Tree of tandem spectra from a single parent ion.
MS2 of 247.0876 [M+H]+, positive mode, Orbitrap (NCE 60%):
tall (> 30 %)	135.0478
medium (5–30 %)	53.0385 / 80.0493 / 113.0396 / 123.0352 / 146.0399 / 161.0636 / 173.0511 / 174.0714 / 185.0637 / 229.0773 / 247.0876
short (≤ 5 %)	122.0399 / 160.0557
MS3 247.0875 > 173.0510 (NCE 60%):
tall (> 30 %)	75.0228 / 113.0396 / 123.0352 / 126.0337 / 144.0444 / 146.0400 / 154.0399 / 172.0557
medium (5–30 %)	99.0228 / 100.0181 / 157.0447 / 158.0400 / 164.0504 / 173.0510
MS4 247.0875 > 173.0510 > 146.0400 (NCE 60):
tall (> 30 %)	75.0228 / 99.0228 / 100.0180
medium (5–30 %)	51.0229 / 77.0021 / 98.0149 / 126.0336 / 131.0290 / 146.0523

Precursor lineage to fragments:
C13H12FN2O2+ -(C3H6O2)-> C10H6FN2+ -(CHN)-> C9H5FN+
Question: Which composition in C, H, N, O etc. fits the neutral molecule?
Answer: C13H11FN2O2
Question: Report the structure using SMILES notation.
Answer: O=C(O)c1nn(-c2cccc(F)c2)c2c1CCC2
